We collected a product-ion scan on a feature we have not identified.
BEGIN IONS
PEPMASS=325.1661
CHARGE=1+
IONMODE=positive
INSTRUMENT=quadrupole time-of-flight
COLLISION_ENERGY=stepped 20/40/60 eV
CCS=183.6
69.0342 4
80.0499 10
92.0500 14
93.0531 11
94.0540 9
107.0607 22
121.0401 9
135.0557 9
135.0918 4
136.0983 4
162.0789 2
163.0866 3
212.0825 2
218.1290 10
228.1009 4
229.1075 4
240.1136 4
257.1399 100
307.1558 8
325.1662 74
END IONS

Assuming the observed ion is [M+H]+, M is 325.1661 - 1.0073 = 324.1588 Da.
How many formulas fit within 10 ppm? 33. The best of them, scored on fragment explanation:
C9H22FN8O2P +0.3 ppm, 88%
C18H20N4O2 +0.6 ppm, 95%
C11H17FN10O +5.4 ppm, 94%
Of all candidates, C18H20N4O2 explains the product ions best (+0.6 ppm, RDBE 11).
Fragment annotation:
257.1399 C14H17N4O+, loss of C4H4O
218.1290 C12H16N3O+, loss of C6H5NO
135.0557 C7H7N2O+, loss of C11H14N2O
121.0401 C6H5N2O+, loss of C12H16N2O
107.0607 C6H7N2+, loss of C12H14N2O2
92.0500 C6H6N+, loss of C12H15N3O2
80.0499 C5H6N+, loss of C13H15N3O2
Cleavage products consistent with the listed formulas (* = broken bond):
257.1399 *Nc1cc(C(=O)N(CC)Cc2ccncc2)ccn1
135.0557 *C(=O)N(*)Cc1ccncc1
107.0607 *N(*)Cc1ccncc1
92.0500 *Cc1ccncc1
With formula C18H20N4O2, the structure that explains the spectrum is CCN(Cc1ccncc1)C(=O)c1ccnc(NC(=O)C2CC2)c1.
